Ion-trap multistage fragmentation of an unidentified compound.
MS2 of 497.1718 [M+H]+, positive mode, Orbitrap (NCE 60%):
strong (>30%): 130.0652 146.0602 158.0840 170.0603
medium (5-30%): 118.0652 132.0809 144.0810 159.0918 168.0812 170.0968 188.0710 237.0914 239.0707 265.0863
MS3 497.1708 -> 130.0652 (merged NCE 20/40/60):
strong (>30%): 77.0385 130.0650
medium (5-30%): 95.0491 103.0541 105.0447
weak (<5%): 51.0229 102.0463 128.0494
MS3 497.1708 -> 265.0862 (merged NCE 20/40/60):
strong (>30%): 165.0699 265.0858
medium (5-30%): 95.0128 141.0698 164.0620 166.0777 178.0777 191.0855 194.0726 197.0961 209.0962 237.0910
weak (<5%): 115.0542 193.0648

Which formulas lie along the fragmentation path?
C29H25N2O6+ -(C20H17NO6)-> C9H8N+
C29H25N2O6+ -(C12H12N2O3)-> C17H13O3+
Best-fit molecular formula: C29H24N2O6
Translate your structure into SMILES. CC(Oc1ccc2c(-c3ccccc3)cc(=O)oc2c1)C(=O)NC(Cc1c[nH]c2ccccc12)C(=O)O
Compound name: EiM07-19711
